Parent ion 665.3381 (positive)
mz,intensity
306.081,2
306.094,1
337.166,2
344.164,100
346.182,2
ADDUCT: [2M+Na]+
FORMULA: C18H24FNO3
RDBE: 7
INSTRUMENT: Bruker timsTOF Pro 2
COLLISION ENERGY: 40 eV
CCS: 253.0
